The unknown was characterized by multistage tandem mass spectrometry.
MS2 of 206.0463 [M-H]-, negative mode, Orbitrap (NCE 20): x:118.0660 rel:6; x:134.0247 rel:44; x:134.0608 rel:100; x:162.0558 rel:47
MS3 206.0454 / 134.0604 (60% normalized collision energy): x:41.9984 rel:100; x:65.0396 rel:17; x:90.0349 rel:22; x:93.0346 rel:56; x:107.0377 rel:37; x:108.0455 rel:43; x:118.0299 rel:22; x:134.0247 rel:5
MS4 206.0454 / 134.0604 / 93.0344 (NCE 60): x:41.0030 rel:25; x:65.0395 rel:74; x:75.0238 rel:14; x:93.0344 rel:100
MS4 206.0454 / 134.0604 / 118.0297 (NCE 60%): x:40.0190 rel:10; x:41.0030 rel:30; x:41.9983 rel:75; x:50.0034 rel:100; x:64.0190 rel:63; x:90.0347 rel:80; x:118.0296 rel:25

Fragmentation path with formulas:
C10H8NO4-, minus C2O3 gives C8H8NO-, minus C2H3N gives C6H5O-
C10H8NO4-, minus C2O3 gives C8H8NO-, minus CH4 gives C7H4NO-
{"formula": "C10H9NO4", "smiles": "CC(C(=O)O)n1c(=O)oc2ccccc21"}
